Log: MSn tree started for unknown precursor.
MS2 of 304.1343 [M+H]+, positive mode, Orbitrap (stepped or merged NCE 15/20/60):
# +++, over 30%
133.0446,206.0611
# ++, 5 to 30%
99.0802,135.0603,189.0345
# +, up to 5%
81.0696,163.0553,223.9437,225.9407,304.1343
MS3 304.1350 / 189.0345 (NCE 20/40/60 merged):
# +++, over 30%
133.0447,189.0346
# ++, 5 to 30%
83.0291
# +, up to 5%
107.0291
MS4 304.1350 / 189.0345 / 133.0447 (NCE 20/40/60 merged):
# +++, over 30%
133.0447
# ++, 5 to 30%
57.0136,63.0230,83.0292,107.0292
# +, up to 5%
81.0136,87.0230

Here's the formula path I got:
C17H19FNO3+, minus C6H13NO gives C11H6FO2+, minus C2O2 gives C9H6F+
1. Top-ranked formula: C17H18FNO3
2. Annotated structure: C1(C)(NC(=O)c2ccc(-c3ccc(F)cc3)o2)CCOCC1
